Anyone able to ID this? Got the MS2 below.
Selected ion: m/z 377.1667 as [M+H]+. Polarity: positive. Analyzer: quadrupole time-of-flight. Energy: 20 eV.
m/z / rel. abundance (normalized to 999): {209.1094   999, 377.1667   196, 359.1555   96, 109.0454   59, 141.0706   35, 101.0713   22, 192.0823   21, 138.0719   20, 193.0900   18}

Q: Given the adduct [M+H]+, what is the neutral mass? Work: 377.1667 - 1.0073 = 376.1594 Da.
My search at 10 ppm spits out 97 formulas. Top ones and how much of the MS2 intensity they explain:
C20H22F2N2O3 -1.1 ppm, 100%
C14H23F2N6O2P +1.6 ppm, 100%
C23H21FN2O2 +1.9 ppm, 100%
C13H19F3N8O2 +3.0 ppm, 100%
Candidates C23H21FN2O2 and C20H22F2N2O3 share identical fragment coverage; final call C23H21FN2O2 (+1.9 ppm, RDBE 14).
Working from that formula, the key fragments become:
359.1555 C23H20FN2O+, loss of water (H2O)
209.1094 C11H14FN2O+, loss of C12H8O
109.0454 C7H6F+, loss of C16H16N2O2; fluorobenzyl
Product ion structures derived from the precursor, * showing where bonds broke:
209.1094 *NC1CCN(Cc2ccc(F)cc2)C1=O
109.0454 *Cc1ccc(F)cc1
It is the C23H21FN2O2 compound drawn as O=C(Cc1ccc2ccccc2c1)NC1CCN(Cc2ccc(F)cc2)C1=O.
